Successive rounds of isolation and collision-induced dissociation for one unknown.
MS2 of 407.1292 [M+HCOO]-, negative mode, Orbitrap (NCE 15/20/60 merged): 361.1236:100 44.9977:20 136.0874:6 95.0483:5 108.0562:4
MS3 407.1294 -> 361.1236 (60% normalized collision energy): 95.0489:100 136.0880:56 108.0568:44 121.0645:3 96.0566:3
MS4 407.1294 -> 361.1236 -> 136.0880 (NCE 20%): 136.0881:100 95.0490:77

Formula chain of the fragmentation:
C19H21ClFN4O3- -(CH2O2)-> C18H19ClFN4O- -(C11H9ClFNO)-> C7H10N3-
formula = C18H20ClFN4O
smiles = Cc1nnc2n1CC(C(=O)NCC1(c3ccc(F)cc3Cl)CC1)CC2
